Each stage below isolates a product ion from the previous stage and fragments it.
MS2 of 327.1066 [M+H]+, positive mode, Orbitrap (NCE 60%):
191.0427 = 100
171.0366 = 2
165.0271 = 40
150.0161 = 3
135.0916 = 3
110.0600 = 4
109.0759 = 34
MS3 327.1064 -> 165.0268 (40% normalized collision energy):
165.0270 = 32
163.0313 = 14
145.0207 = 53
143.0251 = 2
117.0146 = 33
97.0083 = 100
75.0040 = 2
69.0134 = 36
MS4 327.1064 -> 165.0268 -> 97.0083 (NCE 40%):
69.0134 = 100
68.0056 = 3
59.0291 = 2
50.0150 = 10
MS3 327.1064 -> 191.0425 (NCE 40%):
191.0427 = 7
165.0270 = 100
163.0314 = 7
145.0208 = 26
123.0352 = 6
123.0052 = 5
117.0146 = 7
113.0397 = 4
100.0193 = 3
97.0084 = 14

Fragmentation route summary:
C14H14F3N4O2+ -(C9H10N2O)-> C5H4F3N2O+
C14H14F3N4O2+ -(C7H8N2O)-> C7H6F3N2O+
What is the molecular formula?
C14H13F3N4O2
Proposed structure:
Cc1ccc(NC(=O)C(C)n2nc(C(F)(F)F)ccc2=O)nc1
